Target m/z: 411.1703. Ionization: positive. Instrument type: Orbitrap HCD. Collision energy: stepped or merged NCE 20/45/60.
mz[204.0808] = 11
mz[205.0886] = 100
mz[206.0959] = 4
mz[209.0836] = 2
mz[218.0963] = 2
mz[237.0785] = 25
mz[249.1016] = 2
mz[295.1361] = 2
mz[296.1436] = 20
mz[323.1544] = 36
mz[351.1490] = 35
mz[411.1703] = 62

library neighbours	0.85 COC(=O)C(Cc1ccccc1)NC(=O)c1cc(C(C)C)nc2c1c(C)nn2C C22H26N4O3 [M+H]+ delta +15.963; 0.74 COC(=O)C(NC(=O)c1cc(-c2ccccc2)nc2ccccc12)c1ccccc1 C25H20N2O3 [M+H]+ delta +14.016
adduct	[M+H]+
candidate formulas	C26H22N2O3 (0.0 ppm), C11H26N10O3S2 (-0.1 ppm), C17H24FN6O3P (-0.3 ppm), C20H27ClF4O2 (-1.3 ppm), C10H22F4N8O5 (-4.6 ppm); 74 CHNOPSFCl formulas within 5 ppm
formula	C26H22N2O3
fragments	351.1490 C24H19N2O+, 323.1544 C23H19N2+, 205.0886 C15H11N+
rdbe	17
class	Organic acids and derivatives > Carboxylic acids and derivatives > Amino acids, peptides, and analogues
smiles	COC(=O)C(Cc1ccccc1)NC(=O)c1cc(-c2ccccc2)nc2ccccc12
